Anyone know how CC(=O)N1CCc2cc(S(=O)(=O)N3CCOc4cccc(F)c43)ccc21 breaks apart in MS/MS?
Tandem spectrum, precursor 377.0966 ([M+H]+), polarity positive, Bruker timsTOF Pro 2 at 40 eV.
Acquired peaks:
118.0656:31[C8H8N+] 119.0732:34[C8H9N+] 124.0558:3[C7H7FN+] 134.0605:16[C8H8NO+] 138.0356:10[C7H5FNO+] 152.0510:16[C8H7FNO+] 153.0590:35 160.0765:21 161.0838:100[C10H11NO+]
CCS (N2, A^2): 191.4
